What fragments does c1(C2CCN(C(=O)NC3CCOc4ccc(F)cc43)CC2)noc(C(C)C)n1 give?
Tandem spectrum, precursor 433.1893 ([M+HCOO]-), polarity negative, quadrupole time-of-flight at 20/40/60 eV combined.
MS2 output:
86.0617 10
111.0257 9
111.0570 9
194.1301 18
359.1525 11
387.1841 100
